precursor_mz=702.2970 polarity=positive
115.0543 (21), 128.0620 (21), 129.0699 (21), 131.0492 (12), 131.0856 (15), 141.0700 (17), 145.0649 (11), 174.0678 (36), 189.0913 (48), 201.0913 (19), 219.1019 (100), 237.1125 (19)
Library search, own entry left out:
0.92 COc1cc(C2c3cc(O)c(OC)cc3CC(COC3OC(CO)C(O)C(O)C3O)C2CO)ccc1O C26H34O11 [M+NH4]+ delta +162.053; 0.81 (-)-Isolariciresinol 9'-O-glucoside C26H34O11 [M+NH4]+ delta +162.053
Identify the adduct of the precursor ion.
[M+NH4]+
Write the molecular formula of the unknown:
C32H44O16
Which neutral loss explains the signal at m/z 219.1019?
C19H33NO13
State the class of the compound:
Lignan glycosides
Which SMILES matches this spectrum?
COc1cc(CC2COC(c3ccc(OC4OC(CO)C(O)C(O)C4O)c(OC)c3)C2CO)ccc1OC1OC(CO)C(O)C(O)C1O
What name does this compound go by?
Clemastanin B
Which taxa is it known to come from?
Sedum sarmentosum
Instrument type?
Orbitrap ID-X, MSn scans merged into one pseudo-MS2
CE:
NCE 15/20/40/60 merged
